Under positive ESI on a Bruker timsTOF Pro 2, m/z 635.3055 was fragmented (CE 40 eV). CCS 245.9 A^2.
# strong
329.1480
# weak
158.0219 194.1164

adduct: [2M+Na]+
formula: C16H22N2O4
smiles: Cc1ccc(C(=O)OCC(=O)N2CCCCCCC2)c(=O)[nH]1
name: 2-(azocan-1-yl)-2-oxoethyl 6-methyl-2-oxo-1,2-dihydropyridine-3-carboxylate
